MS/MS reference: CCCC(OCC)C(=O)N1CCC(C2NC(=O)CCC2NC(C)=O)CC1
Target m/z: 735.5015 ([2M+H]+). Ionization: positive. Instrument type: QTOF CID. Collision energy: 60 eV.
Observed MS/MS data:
# mass/charge	RelativeIntensity	label
240.1710	1.000	C12H22N3O2+
101.0969	0.400	C6H13O+
368.2537	0.298	C19H34N3O4+
266.1505	0.142	C13H20N3O3+
224.1411	0.078	C11H18N3O2+
222.1584	0.065	C12H20N3O+
181.1350	0.062	C10H17N2O+
340.2232	0.054	C17H30N3O4+
294.2172	0.050	C16H28N3O2+
221.1286	0.029	C12H17N2O2+
Collision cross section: 272.3
